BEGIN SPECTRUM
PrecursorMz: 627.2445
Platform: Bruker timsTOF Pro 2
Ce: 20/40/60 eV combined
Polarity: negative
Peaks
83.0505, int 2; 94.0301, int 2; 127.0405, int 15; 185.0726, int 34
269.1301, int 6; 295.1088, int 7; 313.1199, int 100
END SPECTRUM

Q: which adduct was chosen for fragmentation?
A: [2M-H]-
Q: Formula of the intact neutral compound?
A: C17H18N2O4
Q: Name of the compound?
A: 2,2-dimethyl-3-{[3-(pyridin-2-yloxy)phenyl]carbamoyl}propanoic acid
Q: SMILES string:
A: CC(C)(CC(=O)Nc1cccc(Oc2ccccn2)c1)C(=O)O
